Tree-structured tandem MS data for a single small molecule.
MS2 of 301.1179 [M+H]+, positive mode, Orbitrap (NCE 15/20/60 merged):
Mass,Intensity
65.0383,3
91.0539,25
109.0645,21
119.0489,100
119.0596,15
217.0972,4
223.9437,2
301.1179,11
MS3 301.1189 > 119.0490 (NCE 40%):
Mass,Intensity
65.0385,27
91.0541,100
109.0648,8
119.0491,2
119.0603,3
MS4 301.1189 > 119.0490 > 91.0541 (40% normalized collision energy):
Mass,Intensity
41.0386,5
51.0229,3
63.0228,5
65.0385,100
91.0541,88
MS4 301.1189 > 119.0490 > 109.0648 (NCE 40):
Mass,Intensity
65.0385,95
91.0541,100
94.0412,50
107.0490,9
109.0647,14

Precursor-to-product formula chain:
C16H17N2O4+ -(C8H10N2O3)-> C8H7O+ -(CO)-> C7H7+
Formula: C16H16N2O4
Smiles: CC(=NNC(=O)c1cccc(C)c1)c1c(O)cc(C)oc1=O
Name: N'-[(1E)-1-(4-hydroxy-6-methyl-2-oxo-2H-pyran-3-yl)ethylidene]-3-methylbenzohydrazide
